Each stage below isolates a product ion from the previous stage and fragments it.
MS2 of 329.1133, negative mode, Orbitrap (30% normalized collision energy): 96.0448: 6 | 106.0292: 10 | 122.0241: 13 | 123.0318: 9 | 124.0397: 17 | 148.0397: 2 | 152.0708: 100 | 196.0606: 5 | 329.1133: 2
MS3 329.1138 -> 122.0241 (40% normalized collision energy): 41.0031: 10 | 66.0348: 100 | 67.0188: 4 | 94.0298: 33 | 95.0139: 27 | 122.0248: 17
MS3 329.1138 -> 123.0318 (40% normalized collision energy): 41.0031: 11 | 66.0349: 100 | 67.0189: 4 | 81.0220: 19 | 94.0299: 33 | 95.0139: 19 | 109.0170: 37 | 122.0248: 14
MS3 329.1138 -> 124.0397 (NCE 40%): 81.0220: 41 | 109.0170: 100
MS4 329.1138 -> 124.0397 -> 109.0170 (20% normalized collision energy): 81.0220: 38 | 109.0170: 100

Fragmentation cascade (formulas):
C17H17N2O5- -(C11H13NO3)-> C6H4NO2-
C17H17N2O5- -(C11H12NO3)-> C6H5NO2-
C17H17N2O5- -(C11H11NO3)-> C6H6NO2- -(CH3)-> C5H3NO2-
1. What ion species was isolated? [M-H]-
2. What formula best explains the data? C17H18N2O5
3. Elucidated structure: CCOc1cn(C)c(C(=O)NCc2ccc3c(c2)OCO3)cc1=O
